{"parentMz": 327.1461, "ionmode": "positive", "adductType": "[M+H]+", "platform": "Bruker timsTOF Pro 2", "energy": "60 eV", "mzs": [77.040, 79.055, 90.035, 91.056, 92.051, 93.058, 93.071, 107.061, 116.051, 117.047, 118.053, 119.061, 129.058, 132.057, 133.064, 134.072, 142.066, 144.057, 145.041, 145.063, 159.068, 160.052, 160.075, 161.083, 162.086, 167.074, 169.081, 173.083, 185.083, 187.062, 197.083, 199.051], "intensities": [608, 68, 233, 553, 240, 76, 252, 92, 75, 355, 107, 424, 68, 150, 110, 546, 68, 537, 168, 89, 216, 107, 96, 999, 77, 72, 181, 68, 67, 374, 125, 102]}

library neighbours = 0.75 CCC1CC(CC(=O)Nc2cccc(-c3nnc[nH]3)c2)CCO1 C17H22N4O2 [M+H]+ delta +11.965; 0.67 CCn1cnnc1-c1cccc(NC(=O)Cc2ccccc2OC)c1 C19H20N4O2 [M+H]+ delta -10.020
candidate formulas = C14H27FO3S2 (+0.8 ppm), C9H20ClFN8O2 (+2.0 ppm), C17H18N4O3 (+2.9 ppm), C12H18F4N4O2 (+6.9 ppm), C16H22O7 (+7.0 ppm); 44 CHNOPSFCl formulas within 10 ppm
formula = C17H18N4O3
fragments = 187.062 C9H7N4O+, 161.083 C8H9N4+, 144.057 C8H6N3+, 91.056 C7H7+, 77.040 C6H5+
smiles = O=C(O)C1(C(=O)Nc2cccc(-c3nnc[nH]3)c2)CC2(CCC2)C1
name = 2-{[3-(4H-1,2,4-triazol-3-yl)phenyl]carbamoyl}spiro[3.3]heptane-2-carboxylic acid
